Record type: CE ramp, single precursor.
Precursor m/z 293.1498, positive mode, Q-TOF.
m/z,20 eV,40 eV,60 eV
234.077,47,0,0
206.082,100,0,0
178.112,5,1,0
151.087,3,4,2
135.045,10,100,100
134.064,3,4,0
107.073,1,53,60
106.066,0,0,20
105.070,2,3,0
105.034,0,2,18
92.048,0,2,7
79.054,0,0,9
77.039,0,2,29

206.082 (C11H12NO3+) rules the low-energy spectrum, and 135.045 (C8H7O2+) rules the high-energy one.
Q: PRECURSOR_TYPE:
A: [M+H]+
Q: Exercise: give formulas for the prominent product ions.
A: 206.082 C11H12NO3+, 135.045 C8H7O2+, 107.073 C7H9N+, 106.066 C7H8N+, 105.034 C7H5O+, 77.039 C6H5+
Q: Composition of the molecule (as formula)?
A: C15H20N2O4
Q: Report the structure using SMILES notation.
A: c1(CC(=O)NC(C)C(=O)N(C)CC)ccc2c(c1)OCO2
